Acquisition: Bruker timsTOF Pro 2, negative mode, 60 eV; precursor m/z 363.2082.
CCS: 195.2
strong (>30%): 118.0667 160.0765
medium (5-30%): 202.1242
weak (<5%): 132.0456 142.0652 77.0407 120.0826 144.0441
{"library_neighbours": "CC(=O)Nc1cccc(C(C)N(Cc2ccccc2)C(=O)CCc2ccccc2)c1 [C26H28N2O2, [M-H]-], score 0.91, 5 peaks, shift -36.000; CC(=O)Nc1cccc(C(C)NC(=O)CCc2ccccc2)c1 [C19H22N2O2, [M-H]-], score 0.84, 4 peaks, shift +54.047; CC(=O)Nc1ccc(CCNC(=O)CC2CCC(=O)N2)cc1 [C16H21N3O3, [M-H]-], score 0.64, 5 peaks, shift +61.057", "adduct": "[M-H]-", "candidate_formulas": "C16H28N8S (-0.8 ppm), C23H28N2O2 (+1.1 ppm), C22H33ClO2 (-3.9 ppm); 34 CHNOPSFCl formulas within 10 ppm", "formula": "C23H28N2O2", "fragments": "202.1242 C13H16NO-, 160.0765 C10H10NO-, 118.0667 C8H8N-", "rdbe": "11", "smiles": "CC(=O)Nc1cccc(C(C)N(Cc2ccccc2)C(=O)C2CCCC2)c1"}
